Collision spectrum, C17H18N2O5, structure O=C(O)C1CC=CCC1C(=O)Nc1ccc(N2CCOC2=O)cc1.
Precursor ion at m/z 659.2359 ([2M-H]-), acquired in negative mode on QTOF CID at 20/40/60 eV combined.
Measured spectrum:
{329.1152, 100} (C17H17N2O5-)
{311.1036, 6} (C17H15N2O4-)
{285.1250, 12} (C16H17N2O3-)
{177.0667, 16} (C9H9N2O2-)
{159.0567, 2} (C9H7N2O-)
{151.0402, 24} (C8H7O3-)
{107.0501, 6} (C7H7O-)
CCS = 245.7
